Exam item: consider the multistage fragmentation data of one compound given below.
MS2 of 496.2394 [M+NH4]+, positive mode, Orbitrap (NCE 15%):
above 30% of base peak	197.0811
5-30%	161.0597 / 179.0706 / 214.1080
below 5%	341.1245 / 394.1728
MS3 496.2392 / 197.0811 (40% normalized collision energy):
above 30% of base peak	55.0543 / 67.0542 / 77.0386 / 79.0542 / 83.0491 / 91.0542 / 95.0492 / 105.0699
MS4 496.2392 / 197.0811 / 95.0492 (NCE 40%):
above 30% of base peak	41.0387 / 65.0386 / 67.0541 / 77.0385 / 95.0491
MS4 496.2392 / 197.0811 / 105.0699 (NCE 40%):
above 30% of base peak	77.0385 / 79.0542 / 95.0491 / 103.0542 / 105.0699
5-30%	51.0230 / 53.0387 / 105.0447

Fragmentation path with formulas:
C21H38NO12+, minus C11H25NO8 gives C10H13O4+, minus C4H6O3 gives C6H7O+
C21H38NO12+, minus C11H25NO8 gives C10H13O4+, minus C2H4O4 gives C8H9+
FORMULA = C21H34O12
NP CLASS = Terpenoids; Monoterpenoids
SMILES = CC(C)CC(=O)OC1OC=C(COC2OC(CO)C(O)C(O)C2O)C2CC(O)C(O)(CO)C12
NAME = Kanokoside B
